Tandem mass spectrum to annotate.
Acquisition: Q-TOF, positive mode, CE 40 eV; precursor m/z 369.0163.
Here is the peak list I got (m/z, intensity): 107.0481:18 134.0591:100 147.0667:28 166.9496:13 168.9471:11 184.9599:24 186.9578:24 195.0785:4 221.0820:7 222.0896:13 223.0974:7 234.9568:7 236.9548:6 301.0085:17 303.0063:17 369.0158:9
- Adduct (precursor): [M+H]+
- Monoisotopic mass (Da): 368.0084
- MolecularFormula: C14H11BrF2N4O
- Proposed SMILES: FC(F)Oc1ccc(CNc2cnc3[nH]ncc3c2)cc1Br
